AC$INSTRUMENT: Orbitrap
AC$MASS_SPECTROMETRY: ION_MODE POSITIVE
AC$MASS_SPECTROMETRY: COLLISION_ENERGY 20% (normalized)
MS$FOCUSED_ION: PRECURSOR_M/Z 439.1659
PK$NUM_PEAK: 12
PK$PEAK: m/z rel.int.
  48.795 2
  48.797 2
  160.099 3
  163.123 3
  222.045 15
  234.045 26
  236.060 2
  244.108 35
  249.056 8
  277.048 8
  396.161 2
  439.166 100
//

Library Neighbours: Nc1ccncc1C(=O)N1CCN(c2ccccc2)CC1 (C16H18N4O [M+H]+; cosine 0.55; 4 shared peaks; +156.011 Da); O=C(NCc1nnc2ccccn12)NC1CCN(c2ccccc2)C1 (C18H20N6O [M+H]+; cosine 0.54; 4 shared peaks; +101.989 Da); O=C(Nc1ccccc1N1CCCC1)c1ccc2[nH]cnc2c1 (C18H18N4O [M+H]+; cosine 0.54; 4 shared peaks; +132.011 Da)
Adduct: [M+H]+
Formula: C20H22N8O2S
Fragments: 249.056 C9H9N6OS+, 234.045 C9H8N5OS+
Smiles: c1ccccc1N1CCN(C(=O)Cn2nc3c4sc(N(C)C)nc4ncn3c2=O)CC1
